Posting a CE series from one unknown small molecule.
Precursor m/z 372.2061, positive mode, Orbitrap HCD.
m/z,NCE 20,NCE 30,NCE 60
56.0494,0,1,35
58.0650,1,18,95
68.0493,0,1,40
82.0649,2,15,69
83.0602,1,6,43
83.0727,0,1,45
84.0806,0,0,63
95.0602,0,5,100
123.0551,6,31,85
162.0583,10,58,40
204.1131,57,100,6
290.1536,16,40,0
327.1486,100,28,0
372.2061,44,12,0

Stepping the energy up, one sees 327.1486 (C14H23N4O3S+) lose its lead to 95.0602 (C5H7N2+).
Precursor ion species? [M+H]+
Dominant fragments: 327.1486 C14H23N4O3S+; 290.1536 C12H24N3O3S+; 204.1131 C11H14N3O+; 162.0583 C6H12NO2S+; 123.0551 C6H7N2O+; 95.0602 C5H7N2+; 84.0806 C5H10N+; 83.0727 C5H9N+
Molecular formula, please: C16H29N5O3S
Molecular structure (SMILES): CS(=O)(=O)N(CC)C1CCN(C(=O)C(c2cncn2C)N(C)C)CC1
